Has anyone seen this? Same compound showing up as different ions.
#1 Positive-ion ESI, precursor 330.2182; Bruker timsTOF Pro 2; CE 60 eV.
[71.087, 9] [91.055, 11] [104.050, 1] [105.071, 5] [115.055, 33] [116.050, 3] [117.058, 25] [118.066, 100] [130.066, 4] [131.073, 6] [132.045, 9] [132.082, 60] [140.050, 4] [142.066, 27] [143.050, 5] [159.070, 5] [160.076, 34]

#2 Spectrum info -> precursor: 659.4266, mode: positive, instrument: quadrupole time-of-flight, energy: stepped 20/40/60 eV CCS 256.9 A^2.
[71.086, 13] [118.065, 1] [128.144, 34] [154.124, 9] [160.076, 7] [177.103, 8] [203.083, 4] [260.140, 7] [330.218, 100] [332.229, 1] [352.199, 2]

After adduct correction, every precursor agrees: 329.2109 from 330.2182 as [M+H]+, 329.2097 from 659.4266 as [2M+H]+.
Formula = C19H27N3O2
Fragments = from the [2M+H]+ precursor, 330.218 C19H28N3O2+, 177.103 C10H13N2O+, 154.124 C9H16NO+, 128.144 C8H18N+, 71.086 C5H11+
Smiles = c1ccc2c(c1)NC(=O)CC2CNC(=O)N(C1CC1)C(C)C(C)C
Name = 3-cyclopropyl-3-(3-methylbutan-2-yl)-1-[(2-oxo-1,2,3,4-tetrahydroquinolin-4-yl)methyl]urea
